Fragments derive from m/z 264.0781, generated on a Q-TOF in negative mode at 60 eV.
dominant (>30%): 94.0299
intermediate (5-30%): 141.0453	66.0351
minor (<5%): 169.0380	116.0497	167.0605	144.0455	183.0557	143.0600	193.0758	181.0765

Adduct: [M-H]-
Formula: C15H11N3O2
Groups: amide; benzene ring; pyridine
Smiles: O=C(Nc1cnc2ccccc2c1)c1cc[nH]c(=O)c1
